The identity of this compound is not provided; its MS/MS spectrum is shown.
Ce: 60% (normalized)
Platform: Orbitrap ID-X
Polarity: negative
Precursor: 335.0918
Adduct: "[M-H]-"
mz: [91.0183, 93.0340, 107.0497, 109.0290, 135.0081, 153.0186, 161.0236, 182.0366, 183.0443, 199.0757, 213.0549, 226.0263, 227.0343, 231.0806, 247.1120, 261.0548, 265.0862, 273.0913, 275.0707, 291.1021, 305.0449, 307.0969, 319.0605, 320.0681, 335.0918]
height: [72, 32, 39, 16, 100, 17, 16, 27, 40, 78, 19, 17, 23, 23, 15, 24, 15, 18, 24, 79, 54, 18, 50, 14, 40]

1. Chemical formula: C20H16O5
2. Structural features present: phenol; benzene ring
3. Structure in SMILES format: CC1(C)C=Cc2c(ccc(-c3coc4cc(O)ccc4c3=O)c2O)O1
4. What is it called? Glabrone
5. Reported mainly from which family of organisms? Fabaceae
